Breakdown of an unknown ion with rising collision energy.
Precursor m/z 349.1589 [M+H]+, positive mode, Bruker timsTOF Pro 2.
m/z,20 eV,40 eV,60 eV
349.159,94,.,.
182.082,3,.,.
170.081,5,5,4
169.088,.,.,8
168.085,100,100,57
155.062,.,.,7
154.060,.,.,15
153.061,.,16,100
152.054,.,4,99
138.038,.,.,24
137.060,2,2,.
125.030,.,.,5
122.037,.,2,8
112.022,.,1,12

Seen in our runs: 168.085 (C9H14NS+) tops the low-energy scan, 153.061 (C8H11NS+) tops the high-energy scan.
Empirical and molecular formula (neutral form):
C18H24N2O3S
Q: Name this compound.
N-[1-(4-tert-butyl-1,3-thiazol-2-yl)ethyl]-2-(2-methoxyphenoxy)acetamide
Connectivity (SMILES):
COc1ccccc1OCC(=O)NC(C)c1nc(C(C)(C)C)cs1
